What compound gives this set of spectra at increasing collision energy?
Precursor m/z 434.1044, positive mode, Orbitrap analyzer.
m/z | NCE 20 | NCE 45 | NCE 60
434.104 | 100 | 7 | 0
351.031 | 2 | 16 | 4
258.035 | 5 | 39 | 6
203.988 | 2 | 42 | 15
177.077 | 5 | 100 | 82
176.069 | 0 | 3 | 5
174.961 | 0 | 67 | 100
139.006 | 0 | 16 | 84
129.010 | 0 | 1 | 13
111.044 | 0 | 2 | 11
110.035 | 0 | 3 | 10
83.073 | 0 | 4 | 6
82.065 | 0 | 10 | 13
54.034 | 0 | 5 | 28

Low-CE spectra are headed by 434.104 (C19H21ClN5O3S+); high-CE spectra are headed by 174.961 (C6H4ClO2S+).
1. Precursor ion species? [M+H]+
2. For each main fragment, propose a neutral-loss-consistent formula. 258.035 C11H13ClNO2S+; 203.988 C7H7ClNO2S+; 177.077 C8H9N4O+; 174.961 C6H4ClO2S+; 82.065 C5H8N+; 54.034 C3H4N+
3. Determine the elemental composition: C19H20ClN5O3S
4. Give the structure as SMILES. O=S(=O)(c1ccccc1Cl)N1CCC(COc2ccc3nnc(C4CC4)n3n2)C1
